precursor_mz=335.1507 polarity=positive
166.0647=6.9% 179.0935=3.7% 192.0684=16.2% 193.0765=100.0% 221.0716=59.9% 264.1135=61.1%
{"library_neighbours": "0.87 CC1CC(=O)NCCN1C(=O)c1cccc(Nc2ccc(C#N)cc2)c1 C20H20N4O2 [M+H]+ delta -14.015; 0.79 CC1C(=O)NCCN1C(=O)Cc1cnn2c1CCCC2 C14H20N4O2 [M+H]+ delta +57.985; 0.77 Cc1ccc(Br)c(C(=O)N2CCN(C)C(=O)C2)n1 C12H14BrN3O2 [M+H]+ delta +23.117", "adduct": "[M+H]+", "formula": "C19H18N4O2", "groups": "amide; lactam; aniline nitrogen; nitrile; benzene ring; piperazine", "smiles": "CC1C(=O)NCCN1C(=O)c1cccc(Nc2ccc(C#N)cc2)c1", "instrument": "Bruker timsTOF Pro 2", "collision_energy": "40 eV", "ccs": "185.0"}
